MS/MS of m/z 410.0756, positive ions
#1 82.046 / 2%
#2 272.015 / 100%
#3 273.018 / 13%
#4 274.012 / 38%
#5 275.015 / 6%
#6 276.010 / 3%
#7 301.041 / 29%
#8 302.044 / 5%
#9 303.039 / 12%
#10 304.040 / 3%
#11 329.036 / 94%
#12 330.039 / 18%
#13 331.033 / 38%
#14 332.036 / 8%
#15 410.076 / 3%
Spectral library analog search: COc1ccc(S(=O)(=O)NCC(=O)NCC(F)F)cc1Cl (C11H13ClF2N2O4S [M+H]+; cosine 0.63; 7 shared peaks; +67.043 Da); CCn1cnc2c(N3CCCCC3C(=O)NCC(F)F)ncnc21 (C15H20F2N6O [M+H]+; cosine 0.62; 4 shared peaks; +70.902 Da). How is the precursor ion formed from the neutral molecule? [M+H]+. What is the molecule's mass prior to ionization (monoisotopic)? 409.0675. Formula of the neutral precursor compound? C15H18ClF2N3O4S. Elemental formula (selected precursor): C15H19ClF2N3O4S+. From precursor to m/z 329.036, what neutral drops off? C2H5F2N. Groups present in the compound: amide; sulfonamide; benzene ring; pyrrolidine; aryl chloride. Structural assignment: O=C(CNC(=O)c1cc(S(=O)(=O)N2CCCC2)ccc1Cl)NCC(F)F. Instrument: Bruker timsTOF Pro 2. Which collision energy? 20 eV. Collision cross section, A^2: 198.8.
